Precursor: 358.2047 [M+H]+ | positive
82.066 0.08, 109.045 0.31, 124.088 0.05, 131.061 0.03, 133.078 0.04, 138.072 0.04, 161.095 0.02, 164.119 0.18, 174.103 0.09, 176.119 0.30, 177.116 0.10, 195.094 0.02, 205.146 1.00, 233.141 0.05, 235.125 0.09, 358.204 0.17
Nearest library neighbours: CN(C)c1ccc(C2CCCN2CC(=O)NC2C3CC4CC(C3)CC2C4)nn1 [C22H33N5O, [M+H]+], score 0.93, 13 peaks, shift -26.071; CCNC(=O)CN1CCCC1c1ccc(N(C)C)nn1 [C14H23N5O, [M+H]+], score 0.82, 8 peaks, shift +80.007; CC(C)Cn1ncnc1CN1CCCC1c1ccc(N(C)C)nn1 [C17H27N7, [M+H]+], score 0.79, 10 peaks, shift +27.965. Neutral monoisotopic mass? 357.1965. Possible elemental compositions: C11H31N7O2S2 (-1.8 ppm), C19H24FN5O (+2.6 ppm), C16H28FN5OS (-6.8 ppm); 37 CHNOPSFCl formulas within 10 ppm. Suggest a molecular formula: C19H24FN5O. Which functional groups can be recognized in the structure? amide; tertiary amine; benzene ring; pyrrolidine; aryl fluoride. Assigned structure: c1cccc(F)c1CNC(=O)CN1CCCC1c1ccc(N(C)C)nn1. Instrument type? Bruker timsTOF Pro 2. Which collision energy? stepped 20/40/60 eV. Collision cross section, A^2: 189.4.
